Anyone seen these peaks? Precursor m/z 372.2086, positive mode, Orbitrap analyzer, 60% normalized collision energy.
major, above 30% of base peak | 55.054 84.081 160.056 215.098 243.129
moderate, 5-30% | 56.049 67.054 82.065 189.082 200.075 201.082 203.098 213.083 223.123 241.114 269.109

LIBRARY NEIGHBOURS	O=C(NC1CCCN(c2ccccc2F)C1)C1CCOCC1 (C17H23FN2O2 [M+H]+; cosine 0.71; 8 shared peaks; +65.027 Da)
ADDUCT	[M+H]+
CANDIDATE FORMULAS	C14H26FN9S (-0.7 ppm), C23H30ClNO (-0.7 ppm), C21H26FN3O2 (+1.1 ppm), C15H32Cl2FN5 (-1.5 ppm); 24 CHNOPSFCl formulas within 5 ppm
FORMULA	C21H26FN3O2
FRAGMENTS	243.129 C15H16FN2+, 215.098 C13H12FN2+, 55.054 C4H7+
DIAGNOSTIC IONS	84.081 = tetrahydropyridinium (piperidine type)
SMILES	COCc1cc(N2CCCC(C(=O)NCC3CC3)C2)c2cc(F)ccc2n1
